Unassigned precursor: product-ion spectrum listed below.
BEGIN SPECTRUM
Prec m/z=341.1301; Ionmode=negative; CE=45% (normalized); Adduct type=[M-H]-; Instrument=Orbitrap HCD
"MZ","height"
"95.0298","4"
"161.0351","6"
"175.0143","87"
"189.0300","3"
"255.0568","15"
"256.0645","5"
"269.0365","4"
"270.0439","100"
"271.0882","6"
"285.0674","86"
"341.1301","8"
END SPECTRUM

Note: [M-H]- assumed; M = 341.1301 + 1.0073 = 342.1374 Da.
Of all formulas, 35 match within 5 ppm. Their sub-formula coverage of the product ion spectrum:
C16H23ClF4O +0.1 ppm, 100%
C15H23F4O2P +0.6 ppm, 91%
C17H21F3N2S -1.1 ppm, 90%
C19H19FN2O3 -1.7 ppm, 100%
Both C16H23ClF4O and C19H19FN2O3 rationalize the MS/MS pattern to the same extent, and the correct formula is C19H19FN2O3 (-1.7 ppm, RDBE 11).
Identify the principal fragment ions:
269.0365 C14H6FN2O3-, loss of C5H12
161.0351 C8H5N2O2-, loss of C11H13FO
95.0298 C6H4F-, loss of C13H14N2O3
ID: CN1C(=O)C(C)(C)COc2cc(NC(=O)c3cccc(F)c3)ccc21  FORMULA: C19H19FN2O3
